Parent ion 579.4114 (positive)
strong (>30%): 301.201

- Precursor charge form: [2M+Na]+
- What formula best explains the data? C15H26N4O
- Instrument: Bruker timsTOF Pro 2
- CE: 20 eV
- Collision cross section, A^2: 243.6
